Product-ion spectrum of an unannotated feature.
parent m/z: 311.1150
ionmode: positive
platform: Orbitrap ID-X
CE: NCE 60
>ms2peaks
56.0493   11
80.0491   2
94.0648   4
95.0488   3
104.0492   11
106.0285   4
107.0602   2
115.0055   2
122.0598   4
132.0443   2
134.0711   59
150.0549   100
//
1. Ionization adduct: [M+H]+
2. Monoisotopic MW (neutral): 310.1066
3. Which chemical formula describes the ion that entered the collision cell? C16H15N4O3+
4. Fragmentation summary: 150.0549 C8H8NO2+; 134.0711 C7H8N3+; 122.0598 C7H8NO+; 104.0492 C7H6N+; 94.0648 C6H8N+
5. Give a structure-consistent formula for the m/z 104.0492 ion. C7H6N+
6. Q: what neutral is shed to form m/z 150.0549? C8H7N3O
7. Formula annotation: C16H14N4O3
8. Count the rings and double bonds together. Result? 12
9. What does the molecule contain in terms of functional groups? amide; benzene ring; imidazole
10. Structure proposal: Cc1cn2nc(C(=O)Nc3ccc4c(c3)OCCO4)ccc2n1
